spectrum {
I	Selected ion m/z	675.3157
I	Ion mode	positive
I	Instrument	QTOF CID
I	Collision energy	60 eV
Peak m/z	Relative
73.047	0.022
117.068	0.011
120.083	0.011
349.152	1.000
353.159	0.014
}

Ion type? [2M+Na]+
Elemental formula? C19H22N2O3
Proposed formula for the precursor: C38H44N4NaO6+
Key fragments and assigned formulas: 349.152 C19H22N2NaO3+
Translate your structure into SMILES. CNC(=O)c1cccc(C(=O)NC(C)(COC)c2ccccc2)c1
